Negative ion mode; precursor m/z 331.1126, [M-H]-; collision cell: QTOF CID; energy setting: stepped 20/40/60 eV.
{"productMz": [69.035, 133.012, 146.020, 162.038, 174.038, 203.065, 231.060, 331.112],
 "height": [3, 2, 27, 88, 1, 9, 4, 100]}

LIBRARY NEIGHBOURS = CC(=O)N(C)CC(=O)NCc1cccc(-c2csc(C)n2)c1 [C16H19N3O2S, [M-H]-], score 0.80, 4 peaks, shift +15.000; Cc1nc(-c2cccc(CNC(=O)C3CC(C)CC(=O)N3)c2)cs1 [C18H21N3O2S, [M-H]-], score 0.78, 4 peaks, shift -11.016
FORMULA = C17H20N2O3S
SMILES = Cc1nc(-c2cccc(CNC(=O)C3(O)CCOCC3)c2)cs1
NAME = 4-hydroxy-N-{[3-(2-methyl-1,3-thiazol-4-yl)phenyl]methyl}oxane-4-carboxamide
